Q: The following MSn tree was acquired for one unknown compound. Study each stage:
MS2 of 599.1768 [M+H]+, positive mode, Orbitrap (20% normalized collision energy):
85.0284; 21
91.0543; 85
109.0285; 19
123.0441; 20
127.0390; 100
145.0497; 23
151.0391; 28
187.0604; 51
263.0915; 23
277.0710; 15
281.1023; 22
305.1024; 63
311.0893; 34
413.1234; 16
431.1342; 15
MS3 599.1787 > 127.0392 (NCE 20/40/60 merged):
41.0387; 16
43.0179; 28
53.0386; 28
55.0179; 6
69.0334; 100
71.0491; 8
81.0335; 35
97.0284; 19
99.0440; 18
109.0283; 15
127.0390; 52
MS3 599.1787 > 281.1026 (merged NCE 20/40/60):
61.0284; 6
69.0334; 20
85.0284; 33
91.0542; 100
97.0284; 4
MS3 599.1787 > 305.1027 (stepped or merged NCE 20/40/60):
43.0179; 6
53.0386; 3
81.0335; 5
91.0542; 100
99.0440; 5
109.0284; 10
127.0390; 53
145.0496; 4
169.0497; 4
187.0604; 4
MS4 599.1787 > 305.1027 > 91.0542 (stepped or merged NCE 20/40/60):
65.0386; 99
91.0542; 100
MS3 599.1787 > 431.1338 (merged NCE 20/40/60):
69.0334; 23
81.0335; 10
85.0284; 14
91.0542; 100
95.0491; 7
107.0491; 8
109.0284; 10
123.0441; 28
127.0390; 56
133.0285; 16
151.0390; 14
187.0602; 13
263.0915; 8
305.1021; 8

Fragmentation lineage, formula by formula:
C30H31O13+ -(C24H24O10)-> C6H7O3+
C30H31O13+ -(C16H14O7)-> C14H17O6+
C30H31O13+ -(C14H14O7)-> C16H17O6+ -(C9H10O6)-> C7H7+
C30H31O13+ -(C8H8O4)-> C22H23O9+
Provide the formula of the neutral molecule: C30H30O13. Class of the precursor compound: Saccharolipids. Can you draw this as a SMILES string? O=C1C=CC(O)(CC(=O)OCC2OC(OC(=O)CC3(O)C=CC(=O)C=C3)C(OC(=O)Cc3ccccc3)C(O)C2O)C=C1. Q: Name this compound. Jacaglabroside b. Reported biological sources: Jacaranda glabra.
